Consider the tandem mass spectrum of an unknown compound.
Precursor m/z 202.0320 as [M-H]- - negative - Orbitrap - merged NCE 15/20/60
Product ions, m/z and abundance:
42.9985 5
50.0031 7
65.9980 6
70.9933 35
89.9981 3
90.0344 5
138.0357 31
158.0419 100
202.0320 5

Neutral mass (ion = [M-H]-): 202.0320 + 1.0073 = 203.0393 Da.
At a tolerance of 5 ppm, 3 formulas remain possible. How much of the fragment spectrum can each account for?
C5H12Cl2FN3 +0.2 ppm, 0%
C6H9F4NS +0.5 ppm, 3%
C8H7F2NO3 -0.6 ppm, 100%
Evidence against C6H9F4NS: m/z 158.0419 is matched only by C7H6F2NO- from C8H7F2NO3.
Of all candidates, C8H7F2NO3 explains the product ions best (-0.6 ppm, RDBE 5).
What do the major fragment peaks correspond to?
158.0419 C7H6F2NO-, loss of carbon dioxide (CO2)
138.0357 C7H5FNO-, loss of CHFO2
90.0344 C6H4N-, loss of C2H2F2O3
65.9980 C3NO-, loss of C5H6F2O2
Parts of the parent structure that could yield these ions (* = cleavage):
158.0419 *c1oc(C2CC2)nc1C(F)F
This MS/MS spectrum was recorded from O=C(O)c1oc(C2CC2)nc1C(F)F, which has the formula C8H7F2NO3.
